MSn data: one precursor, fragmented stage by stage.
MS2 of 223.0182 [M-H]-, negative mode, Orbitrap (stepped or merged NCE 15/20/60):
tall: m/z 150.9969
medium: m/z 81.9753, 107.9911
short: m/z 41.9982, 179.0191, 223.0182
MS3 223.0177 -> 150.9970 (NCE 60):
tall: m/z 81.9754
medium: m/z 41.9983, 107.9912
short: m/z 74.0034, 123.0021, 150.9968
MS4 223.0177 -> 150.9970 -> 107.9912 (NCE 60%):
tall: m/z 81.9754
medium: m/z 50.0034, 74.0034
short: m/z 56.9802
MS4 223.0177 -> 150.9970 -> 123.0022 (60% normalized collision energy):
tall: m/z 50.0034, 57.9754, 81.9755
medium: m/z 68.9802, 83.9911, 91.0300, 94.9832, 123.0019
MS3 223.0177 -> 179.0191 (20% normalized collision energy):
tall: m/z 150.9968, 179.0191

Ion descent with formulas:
C9H7N2O3S- -(C3H4O2)-> C6H3N2OS- -(CHNO)-> C5H2NS-
C9H7N2O3S- -(C3H4O2)-> C6H3N2OS- -(CO)-> C5H3N2S-
Question: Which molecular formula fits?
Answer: C9H8N2O3S
Question: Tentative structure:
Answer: O=C(O)CCn1cnc2ccsc2c1=O
